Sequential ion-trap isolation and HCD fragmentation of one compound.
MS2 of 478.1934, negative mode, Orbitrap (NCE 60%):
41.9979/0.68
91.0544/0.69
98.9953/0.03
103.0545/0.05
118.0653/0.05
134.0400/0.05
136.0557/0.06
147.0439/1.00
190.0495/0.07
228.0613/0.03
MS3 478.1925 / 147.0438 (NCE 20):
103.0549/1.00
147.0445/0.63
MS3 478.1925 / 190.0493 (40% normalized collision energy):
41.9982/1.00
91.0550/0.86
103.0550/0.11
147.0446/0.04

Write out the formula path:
C27H26F2N3O3-, minus C20H21F2O2 gives C7H5N3O-
Q: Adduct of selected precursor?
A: [M-H]-
Q: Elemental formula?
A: C27H27F2N3O3
Q: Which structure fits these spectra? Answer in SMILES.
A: C1CN(C(c2ccc(F)cc2)c2ccc(F)cc2)CCN1C(=O)NC(Cc1ccccc1)C(=O)O
